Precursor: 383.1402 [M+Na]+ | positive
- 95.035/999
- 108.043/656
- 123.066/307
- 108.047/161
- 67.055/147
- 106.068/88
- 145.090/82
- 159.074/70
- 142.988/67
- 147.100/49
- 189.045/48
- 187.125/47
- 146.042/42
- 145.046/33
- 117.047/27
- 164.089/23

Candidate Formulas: C19H24N2O3S (+0.6 ppm), C19H21F5O (-0.8 ppm), C19H22ClFN4 (-2.0 ppm), C10H29N6O2PS2 (-5.9 ppm), C9H19F3N8O4 (+7.9 ppm); 84 CHNOPSFCl formulas within 10 ppm
Formula: C19H24N2O3S
Precursor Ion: C19H24N2NaO3S+
Fragments: 123.066 C5H10NNaO+, 108.043 C4H7NNaO+, 95.035 C3H6NNaO+
Smiles: S(=O)(=O)(c1ccccc1)N(CCC(=O)NCCC)c1ccc(C)cc1
Instrument: Bruker timsTOF Pro 2
Collision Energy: 60 eV
Ccs: 191.5
